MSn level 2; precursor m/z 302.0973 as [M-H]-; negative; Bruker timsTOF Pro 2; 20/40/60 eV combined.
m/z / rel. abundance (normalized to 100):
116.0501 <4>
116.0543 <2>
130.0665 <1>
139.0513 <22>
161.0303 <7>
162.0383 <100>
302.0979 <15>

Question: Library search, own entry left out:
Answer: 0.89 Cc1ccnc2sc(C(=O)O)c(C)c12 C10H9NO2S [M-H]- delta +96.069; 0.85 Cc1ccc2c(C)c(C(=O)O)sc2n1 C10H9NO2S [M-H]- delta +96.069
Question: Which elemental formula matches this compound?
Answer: C15H17N3O2S
Question: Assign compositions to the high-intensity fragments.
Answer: 162.0383 C9H8NS-, 161.0303 C9H7NS-, 139.0513 C6H7N2O2-
Question: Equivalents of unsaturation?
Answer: 9
Question: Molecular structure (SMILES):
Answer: Cc1ccnc2sc(C(=O)NCC3CCC(=O)N3)c(C)c12
Question: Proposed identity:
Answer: 3,4-dimethyl-N-{[(2R)-5-oxopyrrolidin-2-yl]methyl}thieno[2,3-b]pyridine-2-carboxamide
